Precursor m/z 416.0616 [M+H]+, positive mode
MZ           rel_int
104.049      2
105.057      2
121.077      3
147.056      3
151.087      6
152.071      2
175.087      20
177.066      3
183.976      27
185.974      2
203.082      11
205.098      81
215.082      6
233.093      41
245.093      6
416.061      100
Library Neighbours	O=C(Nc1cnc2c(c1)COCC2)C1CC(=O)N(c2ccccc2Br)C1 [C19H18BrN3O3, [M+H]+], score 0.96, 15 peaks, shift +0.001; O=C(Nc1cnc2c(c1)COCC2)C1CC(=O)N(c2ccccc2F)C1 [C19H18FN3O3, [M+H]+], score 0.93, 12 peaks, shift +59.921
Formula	C19H18BrN3O3
Precursor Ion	C19H19BrN3O3+
Fragments	245.093 C13H13N2O3+; 233.093 C12H13N2O3+; 215.082 C12H11N2O2+; 205.098 C11H13N2O2+; 203.082 C11H11N2O2+; 183.976 C7H7BrN+; 175.087 C10H11N2O+; 151.087 C8H11N2O+
Smiles	O=C(Nc1cnc2c(c1)COCC2)C1CC(=O)N(c2cccc(Br)c2)C1
Instrument	Bruker timsTOF Pro 2
Collision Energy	20/40/60 eV combined
Ccs	193.7
